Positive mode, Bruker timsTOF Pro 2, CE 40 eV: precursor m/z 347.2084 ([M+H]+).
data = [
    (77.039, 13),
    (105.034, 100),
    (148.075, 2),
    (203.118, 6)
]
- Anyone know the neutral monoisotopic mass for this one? 346.2005
- What's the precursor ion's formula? C18H27N4O3+
- Peak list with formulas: 203.118 C12H15N2O+; 105.034 C7H5O+; 77.039 C6H5+
- State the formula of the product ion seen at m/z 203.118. C12H15N2O+
- MolecularFormula: C18H26N4O3
- SMILES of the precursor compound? CC(C)(C)NC(=O)NC(=O)CN1CCN(C(=O)c2ccccc2)CC1
